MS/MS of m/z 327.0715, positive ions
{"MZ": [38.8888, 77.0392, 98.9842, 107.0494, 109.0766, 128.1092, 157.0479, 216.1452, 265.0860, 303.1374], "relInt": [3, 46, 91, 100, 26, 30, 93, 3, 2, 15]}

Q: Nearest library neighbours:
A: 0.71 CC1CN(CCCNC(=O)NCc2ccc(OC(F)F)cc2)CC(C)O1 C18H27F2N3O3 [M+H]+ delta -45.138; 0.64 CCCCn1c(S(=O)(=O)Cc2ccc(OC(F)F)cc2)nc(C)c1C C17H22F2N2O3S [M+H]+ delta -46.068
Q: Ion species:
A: [M+H]+
Q: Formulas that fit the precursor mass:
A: C15H13ClF2N2O2 (+2.6 ppm), C14H18Cl2F2O2 (-3.0 ppm), C9H14F4O8 (+5.3 ppm), C9H16FN4O4PS (+8.7 ppm); 94 CHNOPSFCl formulas within 10 ppm
Q: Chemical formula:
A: C15H13ClF2N2O2
Q: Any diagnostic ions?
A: 107.0494 = hydroxybenzyl
Q: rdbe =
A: 9
Q: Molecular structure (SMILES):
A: CN(Cc1ccc(OC(F)F)cc1)C(=O)c1ccc(Cl)cn1
Q: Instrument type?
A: Bruker timsTOF Pro 2
Q: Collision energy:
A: stepped 20/40/60 eV
